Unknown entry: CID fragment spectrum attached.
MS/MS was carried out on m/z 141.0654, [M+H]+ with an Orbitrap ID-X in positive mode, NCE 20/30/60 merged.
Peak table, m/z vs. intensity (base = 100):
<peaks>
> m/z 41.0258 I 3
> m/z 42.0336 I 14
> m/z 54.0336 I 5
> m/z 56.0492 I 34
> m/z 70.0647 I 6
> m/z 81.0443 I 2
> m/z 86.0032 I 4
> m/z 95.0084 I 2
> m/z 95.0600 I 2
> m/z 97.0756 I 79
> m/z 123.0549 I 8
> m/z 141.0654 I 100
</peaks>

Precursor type [M+H]+; M(neutral) = 141.0654 - 1.0073 = 140.0581 Da.
Within 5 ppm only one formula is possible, C6H8N2O2, with an error of -3.2 ppm and RDBE 4.
Observed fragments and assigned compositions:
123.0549 C6H7N2O+, loss of water (H2O)
97.0756 C5H9N2+, loss of carbon dioxide (CO2)
Substructure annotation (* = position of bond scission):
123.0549 *C(=O)c1c(C)cnn1C
97.0756 *c1c(C)cnn1C
The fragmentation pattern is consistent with Cc1cnn(C)c1C(=O)O, formula C6H8N2O2.
